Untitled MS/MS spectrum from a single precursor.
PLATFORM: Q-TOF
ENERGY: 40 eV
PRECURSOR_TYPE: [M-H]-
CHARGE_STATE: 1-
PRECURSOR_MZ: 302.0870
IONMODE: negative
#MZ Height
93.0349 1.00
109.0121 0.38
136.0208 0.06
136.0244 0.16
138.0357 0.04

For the [M-H]- case the neutral comes to 302.0870 + 1.0073 = 303.0943 Da.
Accurate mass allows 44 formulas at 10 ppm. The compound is C16H17NO3S (+4.5 ppm, 9 rings plus double bonds).
What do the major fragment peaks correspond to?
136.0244 C7H6NS-, loss of C9H10O3
109.0121 C6H5S-, loss of C10H11NO3
93.0349 C6H5O-, loss of C10H11NO2S
The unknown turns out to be 2-(2-{4H,5H,6H,7H-thieno[3,2-c]pyridin-5-yl}ethoxy)benzoic acid; its formula is C16H17NO3S and its SMILES is O=C(O)c1ccccc1OCCN1CCc2sccc2C1.
Be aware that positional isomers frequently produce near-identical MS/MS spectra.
